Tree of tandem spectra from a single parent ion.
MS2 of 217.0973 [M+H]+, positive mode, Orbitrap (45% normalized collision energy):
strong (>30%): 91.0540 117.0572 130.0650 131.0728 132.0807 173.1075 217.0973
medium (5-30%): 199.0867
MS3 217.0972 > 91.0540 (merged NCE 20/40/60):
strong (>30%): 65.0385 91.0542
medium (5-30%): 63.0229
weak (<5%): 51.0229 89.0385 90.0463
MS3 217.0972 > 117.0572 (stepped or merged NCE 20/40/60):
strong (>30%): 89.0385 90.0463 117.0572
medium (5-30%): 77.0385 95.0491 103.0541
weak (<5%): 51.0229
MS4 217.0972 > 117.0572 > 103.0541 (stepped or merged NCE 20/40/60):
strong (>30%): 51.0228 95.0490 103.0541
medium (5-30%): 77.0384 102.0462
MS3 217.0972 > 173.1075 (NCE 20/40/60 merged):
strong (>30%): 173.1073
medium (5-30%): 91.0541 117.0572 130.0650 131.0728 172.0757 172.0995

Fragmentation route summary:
C12H13N2O2+ -(C5H6N2O2)-> C7H7+
C12H13N2O2+ -(CO2)-> C11H13N2+
Formula: C12H12N2O2
Smiles: Cc1ccccc1-n1ncc(C(=O)O)c1C
